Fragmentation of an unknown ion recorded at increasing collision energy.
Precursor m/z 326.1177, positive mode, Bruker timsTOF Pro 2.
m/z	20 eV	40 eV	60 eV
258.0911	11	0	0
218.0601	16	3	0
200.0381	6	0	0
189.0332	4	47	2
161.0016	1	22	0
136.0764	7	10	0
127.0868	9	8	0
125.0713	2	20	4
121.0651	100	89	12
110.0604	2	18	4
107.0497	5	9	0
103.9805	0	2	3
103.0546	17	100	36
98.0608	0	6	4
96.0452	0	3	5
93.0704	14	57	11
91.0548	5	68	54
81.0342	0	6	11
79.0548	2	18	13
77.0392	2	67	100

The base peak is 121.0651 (C8H9O+) when the collision energy is low and 77.0392 (C6H5+) when it is high.
Adduct: [M+H]+
Fragments: 258.0911 C10H16N3O3S+; 218.0601 C7H12N3O3S+; 161.0016 C4H5N2O3S+; 136.0764 C8H10NO+; 125.0713 C6H9N2O+; 121.0651 C8H9O+; 110.0604 C6H8NO+; 103.0546 C8H7+
Formula: C14H19N3O4S
Smiles: CCc1cc(CNS(=O)(=O)N2CCCC2c2ccco2)on1
Name: N-[(3-ethyl-1,2-oxazol-5-yl)methyl]-2-(furan-2-yl)pyrrolidine-1-sulfonamide
